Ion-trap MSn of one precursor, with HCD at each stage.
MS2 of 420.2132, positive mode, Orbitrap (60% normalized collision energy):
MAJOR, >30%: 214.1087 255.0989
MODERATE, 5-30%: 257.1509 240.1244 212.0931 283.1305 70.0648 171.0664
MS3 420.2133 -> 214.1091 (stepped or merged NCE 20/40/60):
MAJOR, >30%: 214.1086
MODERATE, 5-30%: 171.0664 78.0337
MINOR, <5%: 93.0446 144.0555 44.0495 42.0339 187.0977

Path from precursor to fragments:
C22H26N7O2+ -(C11H14N2O2)-> C11H12N5+
adduct: [M+H]+
formula: C22H25N7O2
smiles: CCOc1ccccc1NC(=O)N1CCN(c2ccc(Nc3cccnc3)nn2)CC1
